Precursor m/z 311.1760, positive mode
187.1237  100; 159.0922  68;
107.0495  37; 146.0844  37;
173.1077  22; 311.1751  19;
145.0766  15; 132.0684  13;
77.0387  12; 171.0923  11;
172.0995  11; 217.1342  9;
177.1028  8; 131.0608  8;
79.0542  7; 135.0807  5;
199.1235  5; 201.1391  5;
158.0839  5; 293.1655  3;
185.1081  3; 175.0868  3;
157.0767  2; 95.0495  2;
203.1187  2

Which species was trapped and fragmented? [M+H]+. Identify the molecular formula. C19H22N2O2. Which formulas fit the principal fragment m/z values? 187.1237 C12H15N2+, 173.1077 C11H13N2+, 159.0922 C10H11N2+, 146.0844 C9H10N2+, 145.0766 C9H9N2+, 132.0684 C8H8N2+, 107.0495 C7H7O+, 77.0387 C6H5+. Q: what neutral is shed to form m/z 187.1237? C7H8O2. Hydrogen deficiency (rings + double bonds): 10. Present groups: alcohol, benzene ring, imidazole. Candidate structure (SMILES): OCCCc1nc2ccccc2n1CCCOc1ccccc1. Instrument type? Bruker timsTOF Pro 2. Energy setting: 40 eV. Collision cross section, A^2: 171.0.
